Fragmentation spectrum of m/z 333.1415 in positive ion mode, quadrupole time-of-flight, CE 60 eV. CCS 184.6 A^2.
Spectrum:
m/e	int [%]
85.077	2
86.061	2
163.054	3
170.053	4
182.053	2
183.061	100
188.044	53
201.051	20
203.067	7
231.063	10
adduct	[M+H]+
formula	C18H18F2N2O2
smiles	CC(=O)NCCNC(=O)c1ccc(-c2ccc(F)cc2C)c(F)c1
name	N-[2-({2,4'-difluoro-2'-methyl-[1,1'-biphenyl]-4-yl}formamido)ethyl]acetamide
